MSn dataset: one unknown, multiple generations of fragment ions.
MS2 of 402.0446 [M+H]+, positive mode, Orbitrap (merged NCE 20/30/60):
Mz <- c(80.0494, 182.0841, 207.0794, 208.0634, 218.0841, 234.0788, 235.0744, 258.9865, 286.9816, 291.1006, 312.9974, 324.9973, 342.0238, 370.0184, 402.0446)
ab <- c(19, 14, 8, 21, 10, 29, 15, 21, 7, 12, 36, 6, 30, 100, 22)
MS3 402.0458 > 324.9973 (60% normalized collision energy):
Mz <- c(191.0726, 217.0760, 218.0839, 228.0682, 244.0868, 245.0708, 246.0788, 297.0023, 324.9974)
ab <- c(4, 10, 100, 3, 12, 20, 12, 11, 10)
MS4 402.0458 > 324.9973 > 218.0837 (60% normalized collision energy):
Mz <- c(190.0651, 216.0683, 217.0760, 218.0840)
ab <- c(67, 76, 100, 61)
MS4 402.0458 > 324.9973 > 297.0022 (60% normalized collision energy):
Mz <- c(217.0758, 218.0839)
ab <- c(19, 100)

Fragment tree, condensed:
C18H17BrN3O3+ -(C2H7NO2)-> C16H10BrN2O+ -(CO)-> C15H10BrN2+
Q: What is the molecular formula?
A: C18H16BrN3O3
Q: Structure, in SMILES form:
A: COC(=O)CCC1N=C(c2ccccn2)c2cc(Br)ccc2NC1=O
